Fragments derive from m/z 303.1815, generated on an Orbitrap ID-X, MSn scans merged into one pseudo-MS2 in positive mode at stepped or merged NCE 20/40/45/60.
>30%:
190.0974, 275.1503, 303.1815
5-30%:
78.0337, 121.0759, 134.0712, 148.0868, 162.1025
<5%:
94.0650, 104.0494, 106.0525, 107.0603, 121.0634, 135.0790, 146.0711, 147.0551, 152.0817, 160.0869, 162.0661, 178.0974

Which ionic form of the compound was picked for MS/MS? [M+H]+
Which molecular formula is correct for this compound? C16H22N4O2
Which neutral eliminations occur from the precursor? C2H4 (ethylene) to 275.1503
Substructure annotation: amide, morpholine, pyrimidine
2D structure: O=C(NC1CC1)C1CN(c2cc(C3CCC3)ncn2)CCO1
